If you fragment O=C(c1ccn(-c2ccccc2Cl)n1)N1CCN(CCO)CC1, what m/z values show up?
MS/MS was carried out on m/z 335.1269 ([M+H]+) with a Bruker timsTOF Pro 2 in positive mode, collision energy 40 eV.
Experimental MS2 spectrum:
# strong, >30%
205.0170 [C10H6ClN2O+]
# medium, 5-30%
142.0530 [C9H6N2+],204.0331 [C10H7ClN3+],248.0590 [C12H11ClN3O+],274.0745 [C14H13ClN3O+],292.0851 [C14H15ClN3O2+]
# weak, <5%
113.1079 [C6H13N2+],215.0988,249.0572
Collision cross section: 182.6
